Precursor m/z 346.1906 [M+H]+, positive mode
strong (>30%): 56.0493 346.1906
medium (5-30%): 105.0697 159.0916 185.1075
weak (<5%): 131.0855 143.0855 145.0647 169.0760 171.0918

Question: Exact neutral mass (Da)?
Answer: 345.1841
Question: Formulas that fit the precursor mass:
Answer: C12H29FN3O5P (+1.3 ppm), C22H23N3O (-2.3 ppm), C11H25F2N5O5 (+2.7 ppm), C14H25ClFN7 (-3.1 ppm), C14H30ClF2N3S (+4.7 ppm); 18 CHNOPSFCl formulas within 5 ppm
Question: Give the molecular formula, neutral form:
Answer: C22H23N3O
Question: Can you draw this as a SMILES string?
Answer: C1(c2nc3ccccc3n2C2CN(C(=O)Cc3cccc(C)c3)C2)CC1
Question: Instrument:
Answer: Orbitrap ID-X
Question: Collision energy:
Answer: merged NCE 20/45/60
